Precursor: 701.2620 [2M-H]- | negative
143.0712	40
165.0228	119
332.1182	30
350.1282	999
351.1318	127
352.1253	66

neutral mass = 351.1350
formula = C17H22ClN3O3
fragments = 350.1282 C17H21ClN3O3-, 165.0228 C8H6ClN2-, 143.0712 C7H11O3-
smiles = O1CCC(C(CNCc2nc3ccc(Cl)cc3n2C)C(=O)O)CC1
name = 3-{[(6-chloro-1-methyl-1H-1,3-benzodiazol-2-yl)methyl]amino}-2-(oxan-4-yl)propanoic acid
instrument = Bruker timsTOF Pro 2
collision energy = stepped 20/40/60 eV
ccs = 262.4
